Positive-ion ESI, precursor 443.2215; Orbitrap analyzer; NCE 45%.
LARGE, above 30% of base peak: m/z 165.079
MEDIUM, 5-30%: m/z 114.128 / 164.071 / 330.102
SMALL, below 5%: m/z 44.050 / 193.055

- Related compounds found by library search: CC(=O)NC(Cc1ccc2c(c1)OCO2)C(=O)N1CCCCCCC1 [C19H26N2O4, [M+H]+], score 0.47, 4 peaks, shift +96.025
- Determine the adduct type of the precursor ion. [M+H]+
- Give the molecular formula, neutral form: C22H30N6O2S
- Rings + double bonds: 11
- Based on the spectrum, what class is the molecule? Organosulfur compounds > Thioethers > Aryl thioethers
- Structure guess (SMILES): CN(C)c1cc2c(cc1Sc1nc3c(N)nccc3n1CCNCC(C)(C)C)OCO2
